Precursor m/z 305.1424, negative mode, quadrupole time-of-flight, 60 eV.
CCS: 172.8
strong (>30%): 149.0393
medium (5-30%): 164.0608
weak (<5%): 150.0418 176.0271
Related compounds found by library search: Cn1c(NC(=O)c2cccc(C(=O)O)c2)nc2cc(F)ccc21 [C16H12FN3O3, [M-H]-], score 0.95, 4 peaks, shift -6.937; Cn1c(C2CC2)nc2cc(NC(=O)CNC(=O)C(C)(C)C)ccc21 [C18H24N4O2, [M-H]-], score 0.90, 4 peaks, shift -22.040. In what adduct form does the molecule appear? [M-H]-. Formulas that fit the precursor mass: C15H19FN4O2 (+1.5 ppm), C12H20F2N4O3 (-2.2 ppm), C14H23FO6 (+5.9 ppm), C12H23FN4O2S (-9.5 ppm); 26 CHNOPSFCl formulas within 10 ppm. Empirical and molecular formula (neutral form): C15H19FN4O2. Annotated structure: CCN1CCOCC1C(=O)Nc1nc2cc(F)ccc2n1C. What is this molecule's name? 4-ethyl-N-(5-fluoro-1-methyl-1H-1,3-benzodiazol-2-yl)morpholine-3-carboxamide.
